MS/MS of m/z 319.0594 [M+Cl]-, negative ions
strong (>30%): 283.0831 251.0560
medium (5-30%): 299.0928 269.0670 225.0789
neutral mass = 284.0909
formula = C14H12N4O3
fragments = 283.0831 C14H11N4O3-; 269.0670 C13H9N4O3-; 251.0560 C13H7N4O2-
neutral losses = ClH (hydrogen chloride) to 283.0831
groups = ester; amide; methoxy; benzene ring; indole; pyrazole
smiles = COC(=O)c1[nH]ncc1NC(=O)c1ccc2cc[nH]c2c1
instrument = Orbitrap ID-X
collision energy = 20% (normalized)
